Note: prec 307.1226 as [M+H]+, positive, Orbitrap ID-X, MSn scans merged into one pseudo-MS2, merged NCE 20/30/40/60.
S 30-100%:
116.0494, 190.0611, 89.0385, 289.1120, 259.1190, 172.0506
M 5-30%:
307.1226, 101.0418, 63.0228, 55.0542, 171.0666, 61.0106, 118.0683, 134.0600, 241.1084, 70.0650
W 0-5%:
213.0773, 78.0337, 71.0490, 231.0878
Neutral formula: C14H18N4O2S. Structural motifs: amide, alcohol, thioether, pyridine, pyrazole. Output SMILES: CSCCC(CO)NC(=O)c1cc(-c2ccccn2)n[nH]1.
